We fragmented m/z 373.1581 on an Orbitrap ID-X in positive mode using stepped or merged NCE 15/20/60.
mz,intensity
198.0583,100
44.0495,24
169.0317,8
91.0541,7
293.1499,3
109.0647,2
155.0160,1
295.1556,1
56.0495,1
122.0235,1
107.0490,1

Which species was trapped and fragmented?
[M+H]+
Formula:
C20H24N2O3S
Major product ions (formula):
198.0583 C9H12NO2S+, 169.0317 C8H9O2S+, 91.0541 C7H7+, 44.0495 C2H6N+
Indicative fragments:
91.0541 = benzyl/tropylium
Equivalents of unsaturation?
10
Molecular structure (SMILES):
c1ccccc1CCC(C)NC(=O)N1CCS(=O)(=O)c2ccccc2C1
